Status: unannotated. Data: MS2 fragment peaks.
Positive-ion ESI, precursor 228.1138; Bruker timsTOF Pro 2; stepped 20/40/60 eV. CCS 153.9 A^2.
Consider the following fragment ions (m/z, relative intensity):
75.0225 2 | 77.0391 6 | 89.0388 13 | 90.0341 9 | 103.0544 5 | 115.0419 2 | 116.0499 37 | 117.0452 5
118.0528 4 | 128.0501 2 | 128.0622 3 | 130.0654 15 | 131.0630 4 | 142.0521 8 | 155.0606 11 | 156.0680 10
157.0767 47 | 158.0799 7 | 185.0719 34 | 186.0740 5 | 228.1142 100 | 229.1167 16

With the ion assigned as [M+H-NH3]+, the free molecule has mass 228.1138 + 16.0193 = 244.1331.
Candidates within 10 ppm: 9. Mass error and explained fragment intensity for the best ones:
C5H18ClFN8 +1.5 ppm, 28%
C10H17FN4O2 -2.0 ppm, 31%
C13H16N4O +2.7 ppm, 87%
C11H21N2O2P -4.1 ppm, 31%
C12H21ClN2O -4.8 ppm, 4%
We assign C13H16N4O, which fits the MS/MS peaks best (+2.7 ppm; RDBE = 8).
Reading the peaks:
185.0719 C11H9N2O+, loss of C2H5N
157.0767 C10H9N2+, loss of C3H5NO
130.0654 C9H8N+, loss of C4H6N2O
116.0499 C8H6N+, loss of C5H8N2O
89.0388 C7H5+, loss of C6H9N3O
The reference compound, Cc1ccn(-c2cccc(C(=O)NCCN)c2)n1, has the formula C13H16N4O.
